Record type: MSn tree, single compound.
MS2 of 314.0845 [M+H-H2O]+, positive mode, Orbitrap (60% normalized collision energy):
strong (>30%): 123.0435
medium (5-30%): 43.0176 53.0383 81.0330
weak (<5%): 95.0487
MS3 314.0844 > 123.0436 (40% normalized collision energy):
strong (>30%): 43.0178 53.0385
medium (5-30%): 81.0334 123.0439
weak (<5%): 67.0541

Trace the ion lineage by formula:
C17H16NO3S+ -(C10H9NOS)-> C7H7O2+
FORMULA	C17H17NO4S
SMILES	Cc1cc(C(=O)NCC(O)(c2ccsc2)c2ccco2)c(C)o1
